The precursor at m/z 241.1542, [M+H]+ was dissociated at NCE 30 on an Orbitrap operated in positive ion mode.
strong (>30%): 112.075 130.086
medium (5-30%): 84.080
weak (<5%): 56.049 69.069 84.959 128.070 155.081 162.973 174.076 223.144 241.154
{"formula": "C12H20N2O3", "name": "1-(cyclopentylcarbamoyl)piperidine-3-carboxylic acid", "smiles": "O=C(O)C1CCCN(C(=O)NC2CCCC2)C1"}
